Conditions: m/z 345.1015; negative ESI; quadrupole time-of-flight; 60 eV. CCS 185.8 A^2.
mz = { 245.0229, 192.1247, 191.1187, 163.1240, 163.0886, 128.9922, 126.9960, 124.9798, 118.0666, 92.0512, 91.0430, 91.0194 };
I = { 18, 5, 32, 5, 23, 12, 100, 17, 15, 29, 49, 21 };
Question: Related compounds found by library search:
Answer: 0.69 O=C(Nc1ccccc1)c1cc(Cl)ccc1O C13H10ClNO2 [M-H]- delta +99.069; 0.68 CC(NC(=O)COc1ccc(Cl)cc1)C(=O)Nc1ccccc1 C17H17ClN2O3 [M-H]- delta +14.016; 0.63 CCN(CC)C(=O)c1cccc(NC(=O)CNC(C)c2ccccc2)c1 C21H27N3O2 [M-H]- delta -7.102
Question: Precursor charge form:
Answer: [M-H]-
Question: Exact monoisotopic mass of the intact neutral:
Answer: 346.1084
Question: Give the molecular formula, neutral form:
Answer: C18H19ClN2O3
Question: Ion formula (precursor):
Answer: C18H18ClN2O3-
Question: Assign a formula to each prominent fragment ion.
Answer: 191.1187 C11H15N2O-; 126.9960 C6H4ClO-; 92.0512 C6H6N-; 91.0430 C6H5N-; 91.0194 C6H3O-
Question: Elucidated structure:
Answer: CCN(CC)C(=O)c1cccc(NC(=O)c2cc(Cl)ccc2O)c1
